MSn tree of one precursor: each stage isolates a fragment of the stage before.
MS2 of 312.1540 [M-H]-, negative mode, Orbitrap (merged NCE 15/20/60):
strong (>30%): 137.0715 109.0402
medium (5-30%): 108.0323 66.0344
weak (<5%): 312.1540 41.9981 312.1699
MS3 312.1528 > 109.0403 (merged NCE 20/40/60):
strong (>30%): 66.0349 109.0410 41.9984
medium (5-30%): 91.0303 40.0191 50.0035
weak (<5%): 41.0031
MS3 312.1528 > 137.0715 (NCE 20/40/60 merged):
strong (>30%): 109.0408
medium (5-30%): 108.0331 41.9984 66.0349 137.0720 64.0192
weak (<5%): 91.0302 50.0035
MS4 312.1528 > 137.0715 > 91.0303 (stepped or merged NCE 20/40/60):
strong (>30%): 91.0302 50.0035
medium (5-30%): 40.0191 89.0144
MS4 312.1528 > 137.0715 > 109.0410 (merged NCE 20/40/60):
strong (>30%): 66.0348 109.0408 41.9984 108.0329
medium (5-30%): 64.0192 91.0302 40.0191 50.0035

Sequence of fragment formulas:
C15H20F2N3O2- -(C10H15F2NO)-> C5H5N2O-
C15H20F2N3O2- -(C8H11F2NO)-> C7H9N2O- -(C2H6O)-> C5H3N2-
C15H20F2N3O2- -(C8H11F2NO)-> C7H9N2O- -(C2H4)-> C5H5N2O-
What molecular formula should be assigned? C15H21F2N3O2. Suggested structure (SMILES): CCOc1cccc(NC(=O)NC2(C)CCC(F)(F)CC2)n1.
